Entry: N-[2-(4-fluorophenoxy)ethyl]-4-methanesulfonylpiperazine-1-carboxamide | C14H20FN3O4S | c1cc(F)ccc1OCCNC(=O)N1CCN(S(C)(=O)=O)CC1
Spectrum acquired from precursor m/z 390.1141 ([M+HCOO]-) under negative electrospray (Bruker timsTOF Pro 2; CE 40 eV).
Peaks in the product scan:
over 30%:
163.0550, 111.0254
5 to 30%:
93.9962
up to 5%:
93.9999, 91.0181
CCS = 188.2
